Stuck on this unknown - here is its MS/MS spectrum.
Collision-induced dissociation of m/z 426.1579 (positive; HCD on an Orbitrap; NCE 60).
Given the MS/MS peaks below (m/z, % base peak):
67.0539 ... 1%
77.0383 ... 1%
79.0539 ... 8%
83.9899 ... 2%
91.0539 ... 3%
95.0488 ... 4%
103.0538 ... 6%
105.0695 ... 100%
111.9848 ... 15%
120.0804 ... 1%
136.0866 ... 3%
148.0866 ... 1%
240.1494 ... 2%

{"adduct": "[M+H]+", "formula": "C21H23N5O3S", "groups": "carboxylic acid; amide; benzene ring; piperidine; thiazole", "smiles": "O=C(c1cncs1)N1CCC(Cc2cn(CCc3ccccc3)nn2)(C(=O)O)CC1"}
